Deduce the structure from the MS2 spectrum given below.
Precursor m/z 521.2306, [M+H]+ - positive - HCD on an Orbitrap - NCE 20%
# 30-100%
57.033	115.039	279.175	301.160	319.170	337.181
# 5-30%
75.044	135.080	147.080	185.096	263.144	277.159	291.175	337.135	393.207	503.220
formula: C28H37ClO7
class: Lipids and lipid-like molecules > Steroids and steroid derivatives > Pregnane steroids
smiles: CCC(=O)OCC(=O)C1(OC(=O)CC)C(C)CC2C3CCC4=CC(=O)C=CC4(C)C3(Cl)C(O)CC21C
name: Beclomethasone dipropionate
